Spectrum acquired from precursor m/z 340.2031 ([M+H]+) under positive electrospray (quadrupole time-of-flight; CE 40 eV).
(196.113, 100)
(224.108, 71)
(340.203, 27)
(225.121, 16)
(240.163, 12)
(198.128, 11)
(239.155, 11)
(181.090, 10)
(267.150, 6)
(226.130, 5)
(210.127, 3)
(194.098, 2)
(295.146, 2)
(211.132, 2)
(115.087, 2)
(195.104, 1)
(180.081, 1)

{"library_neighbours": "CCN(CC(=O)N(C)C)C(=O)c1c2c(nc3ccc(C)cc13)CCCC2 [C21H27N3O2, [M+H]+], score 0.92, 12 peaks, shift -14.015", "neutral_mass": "339.1947", "candidate_formulas": "C14H27F2N3O4 (-3.4 ppm), C20H25N3O2 (+3.4 ppm), C15H26ClN7 (+5.9 ppm), C25H25N (-8.5 ppm), C10H29N9S2 (-8.6 ppm); 28 CHNOPSFCl formulas within 10 ppm", "formula": "C20H25N3O2", "fragments": "240.163 C16H20N2+; 239.155 C16H19N2+; 224.108 C15H14NO+; 198.128 C14H16N+; 196.113 C14H14N+", "smiles": "Cc1ccc2nc3c(c(C(=O)N(C)CC(=O)N(C)C)c2c1)CCCC3"}
